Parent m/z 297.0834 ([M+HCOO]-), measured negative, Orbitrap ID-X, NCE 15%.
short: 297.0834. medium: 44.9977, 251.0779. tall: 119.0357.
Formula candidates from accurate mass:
C10H20O3S2 (-0.8 ppm), C10H12N4O4 (-2.6 ppm), C9H16O8 (+2.7 ppm), C11H13FN4S (+2.8 ppm), C10H18ClFN2S (-4.5 ppm); 9 CHNOPSFCl formulas within 5 ppm
Anyone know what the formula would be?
C10H12N4O4
Loss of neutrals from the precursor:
CH2O2 (formic acid from the adduct) to 251.0779
Q: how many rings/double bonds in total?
7
Which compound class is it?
Nucleosides, nucleotides, and analogues > Purine nucleosides
Which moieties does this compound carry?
alcohol; imidazole; pyrimidine
Output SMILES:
OCC1OC(n2cnc3cncnc32)C(O)C1O
Compound:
Nebularine
Literature-reported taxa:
Phellinus igniarius, Streptomyces yokosukanensis, Streptomyces sparsogenes
